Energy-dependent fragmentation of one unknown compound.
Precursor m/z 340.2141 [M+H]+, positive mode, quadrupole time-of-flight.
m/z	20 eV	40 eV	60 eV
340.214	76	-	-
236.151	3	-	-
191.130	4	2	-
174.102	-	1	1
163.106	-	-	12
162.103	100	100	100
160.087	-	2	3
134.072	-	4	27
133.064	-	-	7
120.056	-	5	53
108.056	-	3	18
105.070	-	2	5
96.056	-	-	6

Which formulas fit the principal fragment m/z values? 162.103 C9H12N3+, 134.072 C7H8N3+, 120.056 C6H6N3+, 108.056 C5H6N3+
Formula: C19H25N5O
Resolved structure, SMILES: c1ccc(N2CCCC2CNCC(=O)NC(C)c2ccccc2)nn1
Which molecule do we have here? N-(1-phenylethyl)-2-({[1-(pyridazin-3-yl)pyrrolidin-2-yl]methyl}amino)acetamide
